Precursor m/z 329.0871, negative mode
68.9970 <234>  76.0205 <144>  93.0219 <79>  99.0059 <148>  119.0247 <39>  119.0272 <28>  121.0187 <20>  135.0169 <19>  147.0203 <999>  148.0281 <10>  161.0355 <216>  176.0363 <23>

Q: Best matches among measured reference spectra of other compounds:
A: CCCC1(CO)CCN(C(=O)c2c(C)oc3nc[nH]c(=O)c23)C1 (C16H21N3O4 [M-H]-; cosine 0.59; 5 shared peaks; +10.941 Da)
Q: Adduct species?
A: [M-H]-
Q: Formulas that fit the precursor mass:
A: C13H13F3N4O3 (+1.2 ppm), C12H18ClF3N2O3 (-4.3 ppm), C8H16F2N6O4S (+6.7 ppm); 76 CHNOPSFCl formulas within 10 ppm
Q: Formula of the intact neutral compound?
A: C13H13F3N4O3
Q: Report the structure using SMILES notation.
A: Cc1noc(C(C)NC(=O)c2ccc(OCC(F)(F)F)nc2)n1
Q: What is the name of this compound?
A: N-[1-(3-methyl-1,2,4-oxadiazol-5-yl)ethyl]-6-(2,2,2-trifluoroethoxy)pyridine-3-carboxamide
Q: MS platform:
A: Bruker timsTOF Pro 2
Q: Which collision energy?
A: 60 eV
Q: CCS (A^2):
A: 179.1
